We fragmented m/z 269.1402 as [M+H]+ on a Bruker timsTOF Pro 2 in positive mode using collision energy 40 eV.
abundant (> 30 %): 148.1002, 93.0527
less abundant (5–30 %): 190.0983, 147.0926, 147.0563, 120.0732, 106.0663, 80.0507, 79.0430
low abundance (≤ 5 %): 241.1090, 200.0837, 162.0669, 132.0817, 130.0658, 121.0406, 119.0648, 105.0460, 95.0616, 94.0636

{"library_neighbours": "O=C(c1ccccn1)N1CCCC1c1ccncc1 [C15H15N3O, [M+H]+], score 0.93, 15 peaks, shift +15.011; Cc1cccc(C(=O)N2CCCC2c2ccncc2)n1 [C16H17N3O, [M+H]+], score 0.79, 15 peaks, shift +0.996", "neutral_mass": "268.1324", "formula": "C15H16N4O", "precursor_ion": "C15H17N4O+", "fragments": "148.1002 C9H12N2+; 147.0926 C9H11N2+; 80.0507 C5H6N+", "groups": "amide, pyridine, pyrrolidine", "name": "2-methyl-5-[2-(pyridin-4-yl)pyrrolidine-1-carbonyl]pyrazine", "smiles": "O=C(c1cnc(C)cn1)N1CCCC1c1ccncc1"}
